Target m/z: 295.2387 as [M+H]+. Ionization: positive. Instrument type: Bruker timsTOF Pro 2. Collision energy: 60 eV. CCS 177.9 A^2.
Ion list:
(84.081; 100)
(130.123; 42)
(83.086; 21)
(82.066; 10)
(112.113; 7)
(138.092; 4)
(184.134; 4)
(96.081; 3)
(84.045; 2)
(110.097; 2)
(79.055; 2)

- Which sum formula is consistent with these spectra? C17H30N2O2
- Structural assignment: C1C(COCC)CCN1C(=O)C1CN(C2CCCCC2)C1
